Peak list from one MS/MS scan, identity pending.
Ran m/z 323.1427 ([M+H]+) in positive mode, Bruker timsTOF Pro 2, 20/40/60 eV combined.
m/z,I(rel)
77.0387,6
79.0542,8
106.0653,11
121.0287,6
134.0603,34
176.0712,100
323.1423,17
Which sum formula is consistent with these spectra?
C16H22N2O3S
Structure, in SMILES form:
CC(=O)N(C)c1ccc(C(=O)N2CC(C)S(=O)C(C)C2)cc1
